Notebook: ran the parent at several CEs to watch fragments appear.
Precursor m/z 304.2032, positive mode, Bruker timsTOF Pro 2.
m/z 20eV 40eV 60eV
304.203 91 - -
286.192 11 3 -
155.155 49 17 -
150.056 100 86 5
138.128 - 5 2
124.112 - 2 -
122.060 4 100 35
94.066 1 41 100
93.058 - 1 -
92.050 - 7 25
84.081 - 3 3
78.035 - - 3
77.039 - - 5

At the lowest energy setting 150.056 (C8H8NO2+) is the base peak; at the highest, 94.066 (C6H8N+) is.
- What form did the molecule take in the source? [M+H]+
- Fragment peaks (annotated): 286.192 C17H24N3O+; 155.155 C9H19N2+; 150.056 C8H8NO2+; 122.060 C7H8NO+; 94.066 C6H8N+; 92.050 C6H6N+
- Which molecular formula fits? C17H25N3O2
- Inferred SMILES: Cc1ccn(CC(=O)N2CCCCC2C2CCNC2)c(=O)c1
